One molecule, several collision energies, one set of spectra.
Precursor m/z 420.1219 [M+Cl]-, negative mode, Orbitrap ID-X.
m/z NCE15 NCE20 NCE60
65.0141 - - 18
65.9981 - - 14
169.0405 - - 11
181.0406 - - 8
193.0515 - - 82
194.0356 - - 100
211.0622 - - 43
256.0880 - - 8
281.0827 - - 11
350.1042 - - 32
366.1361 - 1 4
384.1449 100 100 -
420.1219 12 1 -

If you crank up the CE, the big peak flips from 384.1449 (C22H18N5O2-) to 194.0356 (C11H4N3O-).
Fragments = 384.1449 C22H18N5O2-, 350.1042 C21H12N5O-, 281.0827 C18H9N4-, 211.0622 C11H7N4O-, 194.0356 C11H4N3O-, 193.0515 C11H5N4-, 169.0405 C10H5N2O-, 65.0141 C3HN2-
Formula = C22H19N5O2
Smiles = Cc1ccc(C(=O)NC2CC2)cc1-n1ncc(C(=O)c2cccc(C#N)c2)c1N
Name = Acumapimod
